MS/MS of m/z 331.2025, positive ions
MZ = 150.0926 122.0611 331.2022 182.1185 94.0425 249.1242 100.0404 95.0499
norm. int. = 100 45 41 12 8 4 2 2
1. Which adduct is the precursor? [M+H]+
2. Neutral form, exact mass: 330.1943
3. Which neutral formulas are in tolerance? C19H26N2O3 (+2.7 ppm), C13H28F2N2O5 (-4.3 ppm), C13H27N6O2P (+5.8 ppm), C24H26O (-9.5 ppm); 25 CHNOPSFCl formulas within 10 ppm
4. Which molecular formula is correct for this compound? C19H26N2O3
5. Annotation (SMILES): CCOc1ccc(N2CC(C(=O)NC3CCCCC3)CC2=O)cc1
6. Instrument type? Bruker timsTOF Pro 2
7. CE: 20/40/60 eV combined
8. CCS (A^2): 191.4
